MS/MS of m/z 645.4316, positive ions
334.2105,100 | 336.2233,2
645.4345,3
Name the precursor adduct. [2M+Na]+. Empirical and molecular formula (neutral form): C16H29N3O3. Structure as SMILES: CN(CCN1CCOC(C)(C)C1)C(=O)CC1CCCC(=O)N1. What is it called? N-[2-(2,2-dimethylmorpholin-4-yl)ethyl]-N-methyl-2-(6-oxopiperidin-2-yl)acetamide. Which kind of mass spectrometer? Bruker timsTOF Pro 2. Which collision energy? 20 eV. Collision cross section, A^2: 246.2.
